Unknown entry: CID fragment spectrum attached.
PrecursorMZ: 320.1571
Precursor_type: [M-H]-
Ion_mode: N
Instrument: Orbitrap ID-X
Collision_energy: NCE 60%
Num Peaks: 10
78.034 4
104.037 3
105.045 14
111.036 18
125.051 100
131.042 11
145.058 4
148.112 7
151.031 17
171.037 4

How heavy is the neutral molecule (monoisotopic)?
321.1653
Looking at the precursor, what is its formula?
C17H20F2N3O-
What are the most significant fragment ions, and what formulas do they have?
125.051 C6H6FN2-; 111.036 C5H4FN2-; 105.045 C6H5N2-
Formula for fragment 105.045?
C6H5N2-
Neutral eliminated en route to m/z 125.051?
C11H14FNO
Elemental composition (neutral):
C17H21F2N3O
Sum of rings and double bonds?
8
Functional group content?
amide, benzene ring, pyrazole
SMILES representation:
Cc1cc(C(F)F)nn1CC(=O)Nc1ccc(C(C)CC)cc1
